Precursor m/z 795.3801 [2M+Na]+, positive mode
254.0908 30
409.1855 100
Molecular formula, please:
C20H26N4O4
Which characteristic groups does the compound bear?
carboxylic acid, amide, benzene ring
Structure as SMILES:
Cc1ccc(-n2nnc(CC(=O)N(CCC(=O)O)C3CCOCC3)c2C)cc1
Q: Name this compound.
3-{2-[5-methyl-1-(4-methylphenyl)-1H-1,2,3-triazol-4-yl]-N-(oxan-4-yl)acetamido}propanoic acid
Which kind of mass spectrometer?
Bruker timsTOF Pro 2
CE:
20/40/60 eV combined
CCS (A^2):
282.2
